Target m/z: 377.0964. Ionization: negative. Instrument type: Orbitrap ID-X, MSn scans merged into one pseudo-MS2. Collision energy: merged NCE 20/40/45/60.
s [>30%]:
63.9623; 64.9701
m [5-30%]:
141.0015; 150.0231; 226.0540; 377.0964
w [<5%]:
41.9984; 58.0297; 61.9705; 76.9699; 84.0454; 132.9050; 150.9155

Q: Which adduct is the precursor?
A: [M-H]-
Q: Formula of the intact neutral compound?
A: C18H19FN2O4S
Q: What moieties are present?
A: amide; sulfonamide; benzene ring; aryl fluoride
Q: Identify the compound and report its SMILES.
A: Cc1cc(NC(=O)c2cccc(S(=O)(=O)NC3CCOC3)c2)ccc1F
